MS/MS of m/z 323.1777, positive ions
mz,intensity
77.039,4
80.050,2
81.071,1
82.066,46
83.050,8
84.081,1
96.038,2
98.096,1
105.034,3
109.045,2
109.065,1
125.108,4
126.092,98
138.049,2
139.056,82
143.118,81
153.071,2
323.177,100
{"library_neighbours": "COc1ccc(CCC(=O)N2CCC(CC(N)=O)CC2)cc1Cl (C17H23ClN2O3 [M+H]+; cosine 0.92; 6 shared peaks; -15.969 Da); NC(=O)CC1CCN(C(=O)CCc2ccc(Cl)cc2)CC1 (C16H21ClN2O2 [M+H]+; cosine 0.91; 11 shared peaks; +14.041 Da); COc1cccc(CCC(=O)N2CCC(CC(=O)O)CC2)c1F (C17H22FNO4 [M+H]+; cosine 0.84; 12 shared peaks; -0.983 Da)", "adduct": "[M+H]+", "neutral_mass": "322.1693", "formula": "C17H23FN2O3", "fragments": "143.118 C7H15N2O+; 139.056 C8H8FO+; 126.092 C7H12NO+; 125.108 C7H13N2+; 105.034 C7H5O+; 83.050 C5H7O+; 82.066 C5H8N+; 77.039 C6H5+", "diagnostic_ions": "77.039 = phenyl", "smiles": "COc1ccc(CCC(=O)N2CCC(CC(N)=O)CC2)cc1F", "instrument": "Bruker timsTOF Pro 2", "collision_energy": "20/40/60 eV combined"}
